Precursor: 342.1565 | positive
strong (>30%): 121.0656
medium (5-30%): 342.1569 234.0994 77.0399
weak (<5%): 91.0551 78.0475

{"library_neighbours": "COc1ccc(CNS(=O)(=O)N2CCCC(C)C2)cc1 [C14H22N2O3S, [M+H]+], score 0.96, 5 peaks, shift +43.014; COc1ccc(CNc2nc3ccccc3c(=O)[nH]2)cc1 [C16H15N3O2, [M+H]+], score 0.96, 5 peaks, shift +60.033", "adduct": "[M+H]+", "candidate_formulas": "C16H27Cl2F2N (+1.1 ppm), C17H19N5O3 (+1.3 ppm), C14H26ClF2N3S (-3.5 ppm), C13H23F3N3O2P (+3.6 ppm), C12H19F4N5O2 (+5.1 ppm); 44 CHNOPSFCl formulas within 10 ppm", "formula": "C17H19N5O3", "fragments": "234.0994 C10H12N5O2+, 121.0656 C8H9O+, 77.0399 C6H5+", "diagnostic_ions": "121.0656 = methoxybenzyl, 91.0551 = benzyl/tropylium, 77.0399 = phenyl", "smiles": "C=CCn1c(NCc2ccc(OC)cc2)nc2c1c(=O)[nH]c(=O)n2C", "instrument": "Bruker timsTOF Pro 2", "collision_energy": "20/40/60 eV combined", "ccs": "179.3"}
